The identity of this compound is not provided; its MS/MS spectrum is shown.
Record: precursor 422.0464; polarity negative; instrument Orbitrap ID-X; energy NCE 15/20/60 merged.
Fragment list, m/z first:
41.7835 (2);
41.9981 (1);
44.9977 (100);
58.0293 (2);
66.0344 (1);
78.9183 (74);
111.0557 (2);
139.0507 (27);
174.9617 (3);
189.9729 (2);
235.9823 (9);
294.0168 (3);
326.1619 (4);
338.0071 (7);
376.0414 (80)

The [M+HCOO]- assignment implies a neutral mass of 422.0464 - 44.9982 = 377.0482 Da.
The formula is C15H16BrN5O2 (-1.4 ppm, RDBE 10).
Observed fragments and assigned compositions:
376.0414 C15H15BrN5O2-, loss of formic acid from the adduct (CH2O2)
235.9823 C9H7BrN3-, loss of C7H10N2O4
139.0507 C6H7N2O2-, loss of C10H10BrN3O2
78.9183 Br-, loss of C16H17N5O4; bromide
Structure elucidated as CN1CCC(NC(=O)Nc2cnn(-c3ccccc3Br)c2)C1=O; its formula is C15H16BrN5O2.
